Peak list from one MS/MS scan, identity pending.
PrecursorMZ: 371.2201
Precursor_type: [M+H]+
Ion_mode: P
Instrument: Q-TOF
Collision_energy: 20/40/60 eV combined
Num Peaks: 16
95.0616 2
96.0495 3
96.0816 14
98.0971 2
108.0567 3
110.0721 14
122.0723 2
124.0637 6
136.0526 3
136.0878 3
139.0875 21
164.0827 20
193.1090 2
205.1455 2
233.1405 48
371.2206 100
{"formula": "C19H26N6O2", "smiles": "CN(C)c1ncccc1OC1CCN(C2CCN(c3cnn(C)c3)C2=O)C1"}
